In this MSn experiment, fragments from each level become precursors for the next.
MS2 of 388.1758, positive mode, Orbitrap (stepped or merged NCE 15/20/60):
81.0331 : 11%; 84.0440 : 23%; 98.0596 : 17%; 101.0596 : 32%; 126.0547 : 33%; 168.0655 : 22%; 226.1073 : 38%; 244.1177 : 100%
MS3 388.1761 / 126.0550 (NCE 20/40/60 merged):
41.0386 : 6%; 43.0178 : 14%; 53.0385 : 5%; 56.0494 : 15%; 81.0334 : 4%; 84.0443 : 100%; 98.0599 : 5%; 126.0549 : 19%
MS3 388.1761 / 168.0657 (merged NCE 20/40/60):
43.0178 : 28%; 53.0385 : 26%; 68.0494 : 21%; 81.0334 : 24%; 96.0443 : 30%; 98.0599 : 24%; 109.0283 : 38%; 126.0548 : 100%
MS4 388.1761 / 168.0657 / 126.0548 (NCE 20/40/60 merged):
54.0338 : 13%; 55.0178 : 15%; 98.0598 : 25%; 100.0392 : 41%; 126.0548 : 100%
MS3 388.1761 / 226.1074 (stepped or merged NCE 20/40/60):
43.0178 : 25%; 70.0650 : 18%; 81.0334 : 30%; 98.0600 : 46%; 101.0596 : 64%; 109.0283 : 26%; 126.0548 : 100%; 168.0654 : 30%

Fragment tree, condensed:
C21H26NO6+, minus C15H18O4 gives C6H8NO2+
C21H26NO6+, minus C13H16O3 gives C8H10NO3+, minus C2H2O gives C6H8NO2+
C21H26NO6+, minus C10H10O2 gives C11H16NO4+
PRECURSOR_TYPE: [M+H]+
What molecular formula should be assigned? C21H25NO6
Which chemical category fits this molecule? Organoheterocyclic compounds / Pyranodioxins
Translate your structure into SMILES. c1cc(OC2OC3COC(C)(C)OC3C(O)C2NC(C)=O)c2ccccc2c1
Identity: N-[8-hydroxy-2,2-dimethyl-6-(1-naphthyloxy)hexahydropyrano[3,2-d][1,3]dioxin-7-yl]acetamide
